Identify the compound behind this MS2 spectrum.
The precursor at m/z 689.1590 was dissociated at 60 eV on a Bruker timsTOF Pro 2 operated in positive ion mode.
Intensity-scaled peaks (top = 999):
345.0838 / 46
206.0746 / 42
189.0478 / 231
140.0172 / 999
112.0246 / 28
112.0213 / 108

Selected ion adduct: [2M+H]+
Which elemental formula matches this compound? C16H16N4OS2
Output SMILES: c1(-c2csc(C(C)NC(=O)CCc3cscn3)n2)ccncc1
